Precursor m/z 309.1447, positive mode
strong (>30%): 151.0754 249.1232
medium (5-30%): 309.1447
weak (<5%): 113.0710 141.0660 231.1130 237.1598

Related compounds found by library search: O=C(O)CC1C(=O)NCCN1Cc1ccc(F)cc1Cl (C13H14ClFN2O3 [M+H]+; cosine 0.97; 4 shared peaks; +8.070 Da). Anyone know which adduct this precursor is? [M+H]+. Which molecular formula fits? C15H20N2O5. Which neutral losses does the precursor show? C2H4O2 (acetic acid) to 249.1232. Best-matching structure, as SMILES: COc1cc(CN2CCNC(=O)C2CC(=O)O)cc(OC)c1. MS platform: Orbitrap ID-X. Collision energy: NCE 20.
